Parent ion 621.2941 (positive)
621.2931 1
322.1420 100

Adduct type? [2M+Na]+
Enter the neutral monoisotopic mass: 299.1521
MolecularFormula: C18H21NO3
Which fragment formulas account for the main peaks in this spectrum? 322.1420 C18H21NNaO3+
MS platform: Bruker timsTOF Pro 2
Which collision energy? 20 eV
CCS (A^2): 245.6
